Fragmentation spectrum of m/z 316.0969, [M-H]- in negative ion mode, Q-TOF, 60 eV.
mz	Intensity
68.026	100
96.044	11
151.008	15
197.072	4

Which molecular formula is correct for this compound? C15H16ClN5O. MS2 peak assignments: 197.072 C12H9N2O-; 151.008 C7H4ClN2-; 96.044 C5H6NO-; 68.026 C2H2N3-. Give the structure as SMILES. N#Cc1ccc(N2CCCC(O)(Cn3ccnn3)C2)cc1Cl. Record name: 2-chloro-4-{3-hydroxy-3-[(1H-1,2,3-triazol-1-yl)methyl]piperidin-1-yl}benzonitrile.
